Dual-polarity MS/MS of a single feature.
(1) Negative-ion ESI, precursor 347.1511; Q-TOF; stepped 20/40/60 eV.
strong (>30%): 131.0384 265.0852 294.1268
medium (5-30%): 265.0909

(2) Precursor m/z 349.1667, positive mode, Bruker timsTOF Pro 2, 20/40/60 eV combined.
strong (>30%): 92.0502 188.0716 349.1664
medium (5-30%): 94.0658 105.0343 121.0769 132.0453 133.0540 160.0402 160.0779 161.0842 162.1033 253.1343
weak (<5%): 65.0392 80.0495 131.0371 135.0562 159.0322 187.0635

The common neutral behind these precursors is 348.1584 from 347.1511 as [M-H]-, 348.1594 from 349.1667 as [M+H]+.
Formula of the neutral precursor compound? C20H20N4O2
Major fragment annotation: from the [M-H]- precursor, 294.1268 C17H16N3O2-, 265.0852 C15H11N3O2-
Predicted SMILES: CCOc1ccc2cc(C(=O)N(CCC#N)Cc3cccnc3)[nH]c2c1
